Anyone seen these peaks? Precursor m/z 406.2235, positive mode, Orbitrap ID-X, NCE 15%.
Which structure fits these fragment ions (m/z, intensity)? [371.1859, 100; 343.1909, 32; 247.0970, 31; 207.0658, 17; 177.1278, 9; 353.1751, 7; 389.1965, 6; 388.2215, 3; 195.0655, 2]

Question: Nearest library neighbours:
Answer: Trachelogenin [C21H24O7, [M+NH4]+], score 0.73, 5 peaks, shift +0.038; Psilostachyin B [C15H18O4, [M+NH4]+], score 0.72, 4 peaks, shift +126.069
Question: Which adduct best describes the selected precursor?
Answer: [M+NH4]+
Question: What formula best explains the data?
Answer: C22H28O6
Question: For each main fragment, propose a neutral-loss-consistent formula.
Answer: 371.1859 C22H27O5+; 343.1909 C21H27O4+; 247.0970 C14H15O4+
Question: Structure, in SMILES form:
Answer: COc1c(C)c2c(c(O)c1CC=C(C)CCC=C(C)CCC(=O)O)C(=O)OC2
Question: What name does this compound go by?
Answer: Mycophenolic acid IV
